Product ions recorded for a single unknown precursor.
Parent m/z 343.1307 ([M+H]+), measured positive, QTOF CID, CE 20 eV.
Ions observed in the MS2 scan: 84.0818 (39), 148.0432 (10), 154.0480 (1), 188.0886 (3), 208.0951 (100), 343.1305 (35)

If [M+H]+ is correct, the neutral compound is 343.1307 - 1.0073 = 342.1234 Da.
Mass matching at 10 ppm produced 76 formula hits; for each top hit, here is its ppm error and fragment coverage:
C16H15FN6O2 -1.8 ppm, 100%
C11H15F5N6O +2.0 ppm, 100%
C15H19FN2O6 +2.1 ppm, 100%
C13H21F3N2O3S +2.7 ppm, 100%
C11H18N8O3S +3.4 ppm, 100%
Fragments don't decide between C13H21F3N2O3S and C16H15FN6O2 here. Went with C13H21F3N2O3S (+2.7 ppm, RDBE 3).
Explaining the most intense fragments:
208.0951 C9H13F3NO+, loss of C4H9NO2S
148.0432 C5H10NO2S+, loss of C8H12F3NO
84.0818 C5H10N+, loss of C8H12F3NO3S; tetrahydropyridinium (piperidine type)
Substructure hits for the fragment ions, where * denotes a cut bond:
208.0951 *C1CCN(C(=O)CCC(F)(F)F)CC1
84.0818 *C1CCN(*)CC1
Pretty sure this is O=C(CCC(F)(F)F)N1CCC(S(=O)(=O)N2CCCC2)CC1 - formula checks out as C13H21F3N2O3S.
